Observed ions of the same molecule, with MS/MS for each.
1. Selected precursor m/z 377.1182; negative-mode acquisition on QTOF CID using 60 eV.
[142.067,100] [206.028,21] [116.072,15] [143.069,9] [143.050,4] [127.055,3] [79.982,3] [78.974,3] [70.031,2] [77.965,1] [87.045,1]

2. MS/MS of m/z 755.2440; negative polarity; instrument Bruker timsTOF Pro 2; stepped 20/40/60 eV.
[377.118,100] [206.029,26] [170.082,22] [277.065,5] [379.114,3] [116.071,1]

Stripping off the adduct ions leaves 378.1255 from 377.1182 as [M-H]-, 378.1256 from 755.2440 as [2M-H]-.
- Chemical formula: C18H22N2O5S
- Product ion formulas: from the [M-H]- precursor, 206.028 C10H8NO2S-, 127.055 C10H7-, 116.072 C5H10NO2-, 79.982 H2NO2S-
- Structure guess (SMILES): CC(C)(CNC(=O)CCNS(=O)(=O)c1ccc2ccccc2c1)C(=O)O
